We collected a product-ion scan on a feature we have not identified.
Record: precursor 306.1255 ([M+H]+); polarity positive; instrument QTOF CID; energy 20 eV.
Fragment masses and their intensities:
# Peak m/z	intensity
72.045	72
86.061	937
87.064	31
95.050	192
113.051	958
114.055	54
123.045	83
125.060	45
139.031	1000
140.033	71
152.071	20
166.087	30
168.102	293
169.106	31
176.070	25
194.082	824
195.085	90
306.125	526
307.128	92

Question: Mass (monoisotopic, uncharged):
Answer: 305.1176
Question: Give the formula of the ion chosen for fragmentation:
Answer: C15H17FN3O3+
Question: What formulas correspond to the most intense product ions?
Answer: 139.031 C6H4FN2O+; 113.051 C5H6FN2+; 86.061 C4H8NO+
Question: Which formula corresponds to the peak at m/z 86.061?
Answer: C4H8NO+
Question: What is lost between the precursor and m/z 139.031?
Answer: C9H13NO2
Question: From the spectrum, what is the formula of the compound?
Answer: C15H16FN3O3
Question: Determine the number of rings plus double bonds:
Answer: 9
Question: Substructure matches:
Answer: urea; pyridine; morpholine; furan; aryl fluoride
Question: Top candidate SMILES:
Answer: Cc1ccc(C2COCCN2C(=O)Nc2ccncc2F)o1
